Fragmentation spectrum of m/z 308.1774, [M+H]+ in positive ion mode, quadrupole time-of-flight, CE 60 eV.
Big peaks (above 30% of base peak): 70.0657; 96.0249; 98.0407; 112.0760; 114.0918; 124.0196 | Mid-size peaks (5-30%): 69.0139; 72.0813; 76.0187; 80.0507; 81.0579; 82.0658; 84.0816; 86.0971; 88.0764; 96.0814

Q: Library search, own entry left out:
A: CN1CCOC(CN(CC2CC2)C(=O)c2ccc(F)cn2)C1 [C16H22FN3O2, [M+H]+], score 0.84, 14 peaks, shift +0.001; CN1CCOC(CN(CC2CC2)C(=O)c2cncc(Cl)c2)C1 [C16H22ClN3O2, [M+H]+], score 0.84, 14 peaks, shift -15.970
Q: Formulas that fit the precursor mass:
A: C18H26ClNO (-0.5 ppm), C16H22FN3O2 (+1.7 ppm), C13H23F2N3O3 (-2.0 ppm), C14H21F4N3 (+9.6 ppm); 15 CHNOPSFCl formulas within 10 ppm
Q: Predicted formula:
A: C16H22FN3O2
Q: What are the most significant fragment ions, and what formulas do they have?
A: 124.0196 C6H3FNO+, 112.0760 C6H10NO+, 96.0249 C5H3FN+
Q: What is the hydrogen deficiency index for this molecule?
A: 7
Q: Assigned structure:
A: CN1CCOC(CN(CC2CC2)C(=O)c2ccncc2F)C1
